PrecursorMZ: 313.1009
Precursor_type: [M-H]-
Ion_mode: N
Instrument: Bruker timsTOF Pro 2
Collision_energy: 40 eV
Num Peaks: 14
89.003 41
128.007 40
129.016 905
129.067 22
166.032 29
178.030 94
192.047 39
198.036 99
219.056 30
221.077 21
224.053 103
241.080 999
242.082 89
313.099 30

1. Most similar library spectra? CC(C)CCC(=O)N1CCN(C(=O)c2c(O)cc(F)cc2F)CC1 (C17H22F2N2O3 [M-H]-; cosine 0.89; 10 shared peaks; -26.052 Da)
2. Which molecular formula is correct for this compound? C14H16F2N2O4
3. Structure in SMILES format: CCOC(=O)N1CCN(C(=O)c2c(O)cc(F)cc2F)CC1
